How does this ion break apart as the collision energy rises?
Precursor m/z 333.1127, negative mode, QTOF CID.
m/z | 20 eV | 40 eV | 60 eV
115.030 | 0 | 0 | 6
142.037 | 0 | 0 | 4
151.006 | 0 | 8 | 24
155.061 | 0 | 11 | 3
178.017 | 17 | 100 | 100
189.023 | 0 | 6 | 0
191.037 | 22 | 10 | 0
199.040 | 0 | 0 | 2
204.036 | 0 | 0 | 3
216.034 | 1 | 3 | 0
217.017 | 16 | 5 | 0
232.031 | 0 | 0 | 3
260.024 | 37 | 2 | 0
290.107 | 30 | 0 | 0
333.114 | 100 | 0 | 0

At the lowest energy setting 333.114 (C16H18ClN4O2-) is the base peak; at the highest, 178.017 (C8H5ClN3-) is.
adduct: [M-H]-
fragments: 260.024 C12H7ClN3O2-; 217.017 C11H6ClN2O-; 178.017 C8H5ClN3-
formula: C16H19ClN4O2
smiles: CCN(CC)C(=O)CCC(=O)Nc1ccc2cc(Cl)cnc2n1
name: N'-(6-chloro-1,8-naphthyridin-2-yl)-N,N-diethylbutanediamide
